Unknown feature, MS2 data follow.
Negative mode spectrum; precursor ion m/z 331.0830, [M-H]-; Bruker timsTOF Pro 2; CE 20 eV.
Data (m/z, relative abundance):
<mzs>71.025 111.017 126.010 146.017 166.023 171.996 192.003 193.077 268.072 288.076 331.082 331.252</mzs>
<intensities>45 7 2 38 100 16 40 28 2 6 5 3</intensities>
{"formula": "C13H12F4N4O2", "smiles": "O=C(NCCc1ccc(F)cc1)NCc1nc(C(F)(F)F)no1"}
